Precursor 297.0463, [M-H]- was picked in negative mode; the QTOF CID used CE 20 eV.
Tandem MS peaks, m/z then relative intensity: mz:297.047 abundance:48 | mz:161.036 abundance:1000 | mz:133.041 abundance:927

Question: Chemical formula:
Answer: C14H10N4O2S
Question: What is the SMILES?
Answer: Cc1ccn(Cc2nc(-c3ccsc3)no2)c(=O)c1C#N
